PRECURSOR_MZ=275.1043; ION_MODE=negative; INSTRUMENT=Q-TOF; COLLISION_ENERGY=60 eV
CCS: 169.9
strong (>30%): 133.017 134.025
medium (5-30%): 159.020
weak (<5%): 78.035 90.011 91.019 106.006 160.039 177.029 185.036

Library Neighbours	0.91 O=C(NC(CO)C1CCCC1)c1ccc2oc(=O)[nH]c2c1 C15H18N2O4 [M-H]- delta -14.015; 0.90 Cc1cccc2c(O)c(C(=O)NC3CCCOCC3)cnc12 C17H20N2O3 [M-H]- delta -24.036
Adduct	[M-H]-
Neutral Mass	276.1110
Candidate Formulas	C14H16N2O4 (+2.1 ppm), C7H13F5N6 (-2.2 ppm), C17H15F3 (-3.7 ppm), C8H18F2N2O6 (-6.2 ppm); 24 CHNOPSFCl formulas within 10 ppm
Formula	C14H16N2O4
Fragments	159.020 C8H3N2O2-; 134.025 C7H4NO2-; 133.017 C7H3NO2-
Groups	amide, benzene ring
Smiles	CC1(C)OCCC1NC(=O)c1ccc2oc(=O)[nH]c2c1
Name	N-(2,2-dimethyloxolan-3-yl)-2-oxo-2,3-dihydro-1,3-benzoxazole-5-carboxamide
